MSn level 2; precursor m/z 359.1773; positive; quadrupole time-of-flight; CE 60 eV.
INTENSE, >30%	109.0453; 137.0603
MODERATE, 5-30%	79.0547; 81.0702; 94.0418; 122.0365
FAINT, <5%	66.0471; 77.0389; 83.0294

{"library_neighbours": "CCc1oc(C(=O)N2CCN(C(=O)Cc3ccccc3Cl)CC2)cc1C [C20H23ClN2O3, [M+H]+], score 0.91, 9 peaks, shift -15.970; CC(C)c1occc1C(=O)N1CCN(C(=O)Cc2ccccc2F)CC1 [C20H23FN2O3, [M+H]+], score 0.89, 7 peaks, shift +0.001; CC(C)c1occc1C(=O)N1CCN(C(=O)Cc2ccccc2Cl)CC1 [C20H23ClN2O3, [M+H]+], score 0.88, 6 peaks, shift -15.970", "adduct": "[M+H]+", "neutral_mass": "358.1693", "candidate_formulas": "C20H23FN2O3 (+2.1 ppm), C12H22N8O5 (-3.6 ppm), C20H23F5 (-5.5 ppm), C14H32Cl2N4S (-6.8 ppm), C20H26ClF3 (+7.0 ppm); 66 CHNOPSFCl formulas within 10 ppm", "formula": "C20H23FN2O3", "fragments": "137.0603 C8H9O2+; 122.0365 C7H6O2+; 109.0453 C7H6F+; 94.0418 C6H6O+; 81.0702 C6H9+; 79.0547 C6H7+; 77.0389 C6H5+; 66.0471 C5H6+", "diagnostic_ions": "109.0453 = fluorobenzyl; 77.0389 = phenyl", "smiles": "C1CN(C(=O)Cc2ccccc2F)CCN1C(=O)c1oc(CC)cc1C"}
